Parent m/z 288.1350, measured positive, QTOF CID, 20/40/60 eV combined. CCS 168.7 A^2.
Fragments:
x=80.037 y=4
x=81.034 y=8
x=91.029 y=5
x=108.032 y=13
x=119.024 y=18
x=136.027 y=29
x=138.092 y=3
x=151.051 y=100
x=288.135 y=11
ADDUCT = [M+H]+
FORMULA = C15H17N3O3
SMILES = COc1ccc(NC(=O)N(Cc2ccco2)C2CC2)cn1
NAME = 3-cyclopropyl-3-[(furan-2-yl)methyl]-1-(6-methoxypyridin-3-yl)urea
